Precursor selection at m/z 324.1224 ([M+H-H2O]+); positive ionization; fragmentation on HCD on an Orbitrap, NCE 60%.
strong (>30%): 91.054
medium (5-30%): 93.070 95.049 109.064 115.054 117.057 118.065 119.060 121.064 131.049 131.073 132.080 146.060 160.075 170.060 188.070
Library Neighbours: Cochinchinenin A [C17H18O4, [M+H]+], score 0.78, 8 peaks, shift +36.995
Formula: C19H19NO5
Fragments: 188.070 C11H10NO2+; 160.075 C10H10NO+; 146.060 C9H8NO+; 132.080 C9H10N+; 121.064 C8H9O+; 109.064 C7H9O+; 93.070 C7H9+; 91.054 C7H7+
Smiles: Cc1ccccc1OCC(=O)NCC(O)(c1ccoc1)c1ccco1
